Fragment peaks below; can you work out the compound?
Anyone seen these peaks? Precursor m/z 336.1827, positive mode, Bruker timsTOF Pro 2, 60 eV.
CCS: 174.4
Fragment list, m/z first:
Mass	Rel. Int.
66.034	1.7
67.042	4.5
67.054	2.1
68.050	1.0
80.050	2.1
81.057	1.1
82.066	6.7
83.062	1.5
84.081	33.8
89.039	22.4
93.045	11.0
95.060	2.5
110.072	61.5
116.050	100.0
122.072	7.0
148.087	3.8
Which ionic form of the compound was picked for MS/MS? [M+H]+
If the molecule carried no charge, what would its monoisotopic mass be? 335.1746
Any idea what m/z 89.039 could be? C7H5+
What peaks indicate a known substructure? 84.081 = tetrahydropyridinium (piperidine type)
Which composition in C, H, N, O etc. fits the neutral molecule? C19H21N5O
Number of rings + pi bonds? 12
Notes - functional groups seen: amide; nitrile; benzene ring; piperidine
SMILES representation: Cc1ccc(NC2CCN(C(=O)Cc3ccc(C#N)cc3)CC2)nn1
